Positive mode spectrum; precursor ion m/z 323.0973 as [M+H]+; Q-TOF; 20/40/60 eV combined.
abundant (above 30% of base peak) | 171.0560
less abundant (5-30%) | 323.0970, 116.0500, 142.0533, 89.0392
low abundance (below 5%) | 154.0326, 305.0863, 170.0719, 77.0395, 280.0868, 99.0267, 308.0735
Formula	C17H14N4OS
Groups	amide, nitrile, benzene ring, thiophene, pyrazole
Smiles	CCc1cc(C#N)c(NC(=O)c2ccn(-c3ccccc3)n2)s1
